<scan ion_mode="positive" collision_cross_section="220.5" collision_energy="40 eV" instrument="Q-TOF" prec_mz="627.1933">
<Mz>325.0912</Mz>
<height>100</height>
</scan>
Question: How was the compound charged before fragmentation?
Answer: [2M+Na]+
Question: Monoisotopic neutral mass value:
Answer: 302.1015
Question: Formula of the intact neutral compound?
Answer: C14H14N4O4
Question: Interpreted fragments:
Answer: 325.0912 C14H14N4NaO4+
